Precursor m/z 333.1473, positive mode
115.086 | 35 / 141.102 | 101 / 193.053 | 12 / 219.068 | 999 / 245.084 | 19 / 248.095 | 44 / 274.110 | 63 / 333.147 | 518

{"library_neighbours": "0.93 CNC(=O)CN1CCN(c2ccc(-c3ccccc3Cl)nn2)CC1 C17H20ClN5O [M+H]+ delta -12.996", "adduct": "[M+H]+", "candidate_formulas": "C9H25ClN6O3S (+0.9 ppm), C17H21ClN4O (-1.1 ppm), C11H22F2N2O7 (+1.6 ppm); 30 CHNOPSFCl formulas within 5 ppm", "formula": "C17H21ClN4O", "smiles": "N1(CC(=O)NC)CCN(c2ccc3ccc(Cl)c(C)c3n2)CC1", "instrument": "Orbitrap ID-X", "collision_energy": "20% (normalized)"}
